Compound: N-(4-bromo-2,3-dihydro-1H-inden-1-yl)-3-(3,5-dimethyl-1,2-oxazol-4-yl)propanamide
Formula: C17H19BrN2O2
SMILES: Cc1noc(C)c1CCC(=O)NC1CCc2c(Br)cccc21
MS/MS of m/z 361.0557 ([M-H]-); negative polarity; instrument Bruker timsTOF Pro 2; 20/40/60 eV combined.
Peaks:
ProductMz	RelativeIntensity
78.9197	31
83.0504	3
106.0667	5
124.0774	8
167.0823	25
192.9659	41
361.0566	100
